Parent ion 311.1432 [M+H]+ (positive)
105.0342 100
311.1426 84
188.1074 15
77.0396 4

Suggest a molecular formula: C15H22N2O3S. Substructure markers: 105.0342 = benzoyl; 77.0396 = phenyl. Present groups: amide, sulfonamide, benzene ring, piperidine. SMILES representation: CCCS(=O)(=O)NC1CCCN(C(=O)c2ccccc2)C1. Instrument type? Bruker timsTOF Pro 2. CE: 20 eV. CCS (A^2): 169.4.
